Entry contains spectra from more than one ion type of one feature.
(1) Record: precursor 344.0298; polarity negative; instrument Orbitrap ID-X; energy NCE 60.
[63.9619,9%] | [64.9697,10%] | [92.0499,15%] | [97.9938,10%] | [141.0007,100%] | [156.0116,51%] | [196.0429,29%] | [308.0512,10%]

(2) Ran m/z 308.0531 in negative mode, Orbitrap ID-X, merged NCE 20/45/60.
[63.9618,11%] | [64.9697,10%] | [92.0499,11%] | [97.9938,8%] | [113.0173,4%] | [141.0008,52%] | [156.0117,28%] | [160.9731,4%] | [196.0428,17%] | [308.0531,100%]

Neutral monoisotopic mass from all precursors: 309.0604 from 344.0298 as [M+Cl]-; 309.0604 from 308.0531 as [M-H]-.
- Formula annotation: C13H15N3O2S2
- Assign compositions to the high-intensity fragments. from the [M-H]- precursor, 196.0428 C9H10NO2S-; 156.0117 C6H6NO2S-; 141.0008 C6H5O2S-; 64.9697 HO2S-; 63.9618 O2S-
- Deduced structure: O=S(=O)(NC1CCN(c2nccs2)C1)c1ccccc1
